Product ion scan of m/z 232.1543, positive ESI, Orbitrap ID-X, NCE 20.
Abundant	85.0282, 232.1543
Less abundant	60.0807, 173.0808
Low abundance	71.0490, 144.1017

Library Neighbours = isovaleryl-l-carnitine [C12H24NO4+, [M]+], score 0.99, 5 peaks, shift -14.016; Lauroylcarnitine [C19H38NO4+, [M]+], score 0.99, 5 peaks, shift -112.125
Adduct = [M]+
Formula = C11H22NO4+
Precursor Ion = C11H22NO4+
Fragments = 173.0808 C8H13O4+; 85.0282 C4H5O2+; 60.0807 C3H10N+
Diagnostic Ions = 85.0282 = acylcarnitine marker; 60.0807 = protonated trimethylamine
Name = O-Butanoylcarnitine
Smiles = C(C(=O)O)C(C[N+](C)(C)C)OC(=O)CCC
Reported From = Homo sapiens, Caenorhabditis elegans
